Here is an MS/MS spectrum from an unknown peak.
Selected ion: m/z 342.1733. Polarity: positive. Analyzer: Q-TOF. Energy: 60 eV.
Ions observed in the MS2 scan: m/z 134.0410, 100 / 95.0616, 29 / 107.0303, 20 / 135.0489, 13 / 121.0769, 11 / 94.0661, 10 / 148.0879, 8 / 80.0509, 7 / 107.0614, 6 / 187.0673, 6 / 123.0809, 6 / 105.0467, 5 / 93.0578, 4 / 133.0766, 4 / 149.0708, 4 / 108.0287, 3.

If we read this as [M+H]+, the neutral should be 342.1733 - 1.0073 = 341.1660 Da.
Taking C18H20FN5O from the 37 candidates at 10 ppm (+2.4 ppm error, RDBE 11).
So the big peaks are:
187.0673 C11H8FN2+, loss of C7H13N3O
149.0708 C8H9N2O+, loss of C10H12FN3
135.0489 C8H6FN+, loss of C10H15N4O
134.0410 C8H5FN+, loss of C10H16N4O
107.0303 C7H4F+, loss of C11H17N5O
Output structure CNC(=O)C1CN(Cc2cc(F)ccc2C#N)CC1c1cnn(C)c1, formula C18H20FN5O.
